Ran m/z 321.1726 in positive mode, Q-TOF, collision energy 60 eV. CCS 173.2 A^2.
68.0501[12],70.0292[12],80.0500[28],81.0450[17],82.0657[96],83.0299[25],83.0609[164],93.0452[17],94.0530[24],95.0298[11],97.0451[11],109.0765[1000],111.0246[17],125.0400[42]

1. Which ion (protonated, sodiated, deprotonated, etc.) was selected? [M+H]+
2. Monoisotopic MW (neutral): 320.1649
3. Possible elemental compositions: C17H25N2O2P (-0.1 ppm), C16H21FN4O2 (+1.5 ppm), C17H30Cl2O (-6.4 ppm), C18H24O5 (+9.2 ppm); 29 CHNOPSFCl formulas within 10 ppm
4. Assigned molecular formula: C16H21FN4O2
5. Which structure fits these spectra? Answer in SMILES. CC(COc1ccccc1F)NC(=O)NC(C)c1cnn(C)c1
